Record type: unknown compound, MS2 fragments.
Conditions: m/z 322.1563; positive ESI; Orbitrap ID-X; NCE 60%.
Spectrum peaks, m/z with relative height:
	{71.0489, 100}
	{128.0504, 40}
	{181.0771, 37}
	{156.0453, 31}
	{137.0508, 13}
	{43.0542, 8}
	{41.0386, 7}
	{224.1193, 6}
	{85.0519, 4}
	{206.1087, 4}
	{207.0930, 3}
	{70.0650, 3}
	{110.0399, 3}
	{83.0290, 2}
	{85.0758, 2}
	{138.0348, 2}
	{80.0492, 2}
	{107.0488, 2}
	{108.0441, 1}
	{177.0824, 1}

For [M+H]+ the neutral molecule weighs 322.1563 - 1.0073 = 321.1490.
Neutral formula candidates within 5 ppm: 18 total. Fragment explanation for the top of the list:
C16H20FN3O3 +0.5 ppm, 100%
C9H20FN9OS -1.7 ppm, 83%
C10H21FN7O2P +3.7 ppm, 100%
C14H25FNO4P -4.7 ppm, 91%
Coverage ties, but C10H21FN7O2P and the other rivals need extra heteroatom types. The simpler C16H20FN3O3 is right (+0.5 ppm; RDBE 8).
Candidate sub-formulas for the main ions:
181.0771 C9H10FN2O+, loss of C7H11NO2
137.0508 C7H6FN2+, loss of C9H15NO3
71.0489 C4H7O+, loss of C12H14FN3O2
43.0542 C3H7+, loss of C13H14FN3O3
41.0386 C3H5+, loss of C13H16FN3O3
Our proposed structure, Cc1cnc(C(=O)N2CCN(C(=O)C3CCCO3)CC2)c(F)c1, matches the formula C16H20FN3O3.
